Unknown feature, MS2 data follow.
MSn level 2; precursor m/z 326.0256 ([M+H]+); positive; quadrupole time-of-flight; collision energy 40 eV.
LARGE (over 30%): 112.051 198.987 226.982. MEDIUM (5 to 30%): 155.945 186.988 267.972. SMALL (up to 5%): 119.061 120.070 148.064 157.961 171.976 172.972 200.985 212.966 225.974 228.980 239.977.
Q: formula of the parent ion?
C11H13BrN5O2+
Formula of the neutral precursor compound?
C11H12BrN5O2
RDB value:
8
Predicted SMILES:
CN(C(=O)Cn1ncn(C)c1=O)c1cc(Br)ccn1
